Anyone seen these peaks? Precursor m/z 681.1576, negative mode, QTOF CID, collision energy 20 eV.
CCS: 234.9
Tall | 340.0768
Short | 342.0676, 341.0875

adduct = [2M-H]-
neutral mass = 341.0830
formula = C16H17ClFNO4
rdbe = 8
